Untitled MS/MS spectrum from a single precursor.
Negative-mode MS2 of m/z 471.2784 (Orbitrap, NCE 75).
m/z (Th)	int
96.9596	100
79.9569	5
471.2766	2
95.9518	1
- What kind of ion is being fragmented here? [M-H]-
- Exact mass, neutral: 472.2859
- Any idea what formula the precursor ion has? C25H43O6S-
- Exercise: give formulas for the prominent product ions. 96.9596 HO4S-; 79.9569 O3S-
- What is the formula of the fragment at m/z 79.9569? O3S-
- Mass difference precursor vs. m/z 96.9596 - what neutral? C25H42O2
- Key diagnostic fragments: 96.9596 = hydrogen sulfate, 79.9569 = SO3 radical anion
- Identify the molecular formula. C25H44O6S
- What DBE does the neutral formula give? 4
- Functional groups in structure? alcohol; sulfate ester; steroid-type tetracycle
- Inferred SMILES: CCC1C(O)C2C3CCC(C(C)CCOS(=O)(=O)O)C3(C)CCC2C2(C)CCC(O)CC12
